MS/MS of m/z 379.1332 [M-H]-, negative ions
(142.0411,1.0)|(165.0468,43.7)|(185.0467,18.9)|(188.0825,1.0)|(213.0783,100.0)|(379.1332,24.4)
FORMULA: C19H17FN6O2
FRAGMENTS: 213.0783 C11H9N4O-, 185.0467 C9H5N4O-, 165.0468 C8H6FN2O-
RDBE: 14
GROUPS: amide, aniline nitrogen, benzene ring, pyrimidine, aryl fluoride
NAME: 4-[({4-ethyl-5-oxo-4H,5H-[1,2,4]triazolo[4,3-a]quinazolin-1-yl}methyl)amino]-2-fluorobenzamide
SMILES: c1(CNc2ccc(C(N)=O)c(F)c2)nnc2n(CC)c(=O)c3ccccc3n12
INSTRUMENT: Bruker timsTOF Pro 2
COLLISION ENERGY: 20 eV
CCS: 191.1
